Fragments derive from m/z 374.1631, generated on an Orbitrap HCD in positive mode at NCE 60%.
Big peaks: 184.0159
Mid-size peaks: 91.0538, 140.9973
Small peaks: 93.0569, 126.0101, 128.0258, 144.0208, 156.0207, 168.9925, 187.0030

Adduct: [M+H]+
Formula: C20H24ClN3O2
Smiles: COc1cc(N)c(Cl)cc1C(=O)NC1CCN(Cc2ccccc2)CC1
Name: Clebopride
